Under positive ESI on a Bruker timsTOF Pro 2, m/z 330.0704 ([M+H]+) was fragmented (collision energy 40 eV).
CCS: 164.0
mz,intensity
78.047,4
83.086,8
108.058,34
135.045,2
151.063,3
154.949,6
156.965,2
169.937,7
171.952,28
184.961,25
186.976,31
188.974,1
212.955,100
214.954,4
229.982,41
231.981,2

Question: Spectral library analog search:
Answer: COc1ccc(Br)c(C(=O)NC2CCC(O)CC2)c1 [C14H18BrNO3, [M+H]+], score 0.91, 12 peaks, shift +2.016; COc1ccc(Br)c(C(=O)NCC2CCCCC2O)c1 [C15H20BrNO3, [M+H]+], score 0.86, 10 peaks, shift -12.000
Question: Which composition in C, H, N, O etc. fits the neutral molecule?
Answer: C14H20BrNO3
Question: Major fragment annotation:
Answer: 229.982 C8H9BrNO2+, 212.955 C8H6BrO2+, 186.976 C7H8BrO+, 184.961 C7H6BrO+, 171.952 C6H5BrO+, 169.937 C6H3BrO+, 108.058 C7H8O+, 83.086 C6H11+
Question: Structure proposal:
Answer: COc1ccc(Br)c(C(=O)NC(C)(C)C(C)(C)O)c1
